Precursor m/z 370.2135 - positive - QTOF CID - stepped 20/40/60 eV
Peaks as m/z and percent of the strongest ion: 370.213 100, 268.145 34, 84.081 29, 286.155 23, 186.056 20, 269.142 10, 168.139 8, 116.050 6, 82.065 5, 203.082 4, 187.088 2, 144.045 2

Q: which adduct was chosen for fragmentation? [M+H]+. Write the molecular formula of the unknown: C21H27N3O3. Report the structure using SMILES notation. Cc1oc(-c2ccccc2)nc1C(=O)NC1CCN(C(=O)C(C)(C)C)CC1. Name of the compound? N-[1-(2,2-dimethylpropanoyl)piperidin-4-yl]-5-methyl-2-phenyl-1,3-oxazole-4-carboxamide.
